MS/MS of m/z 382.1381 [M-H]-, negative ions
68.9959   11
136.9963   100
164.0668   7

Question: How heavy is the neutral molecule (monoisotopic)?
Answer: 383.1457
Question: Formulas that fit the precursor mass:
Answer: C24H21N3S (-0.6 ppm), C18H20F3N3O3 (-0.8 ppm), C13H23F6N3OS (-3.2 ppm); 102 CHNOPSFCl formulas within 10 ppm
Question: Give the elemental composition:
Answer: C18H20F3N3O3
Question: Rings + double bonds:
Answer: 9
Question: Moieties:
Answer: amide, benzene ring, trifluoromethyl
Question: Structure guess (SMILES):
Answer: CCC1(CNC(=O)c2cccc(-c3noc(C(F)(F)F)n3)c2)CCOCC1
Question: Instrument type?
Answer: Bruker timsTOF Pro 2
Question: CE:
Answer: 60 eV
Question: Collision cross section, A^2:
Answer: 202.9
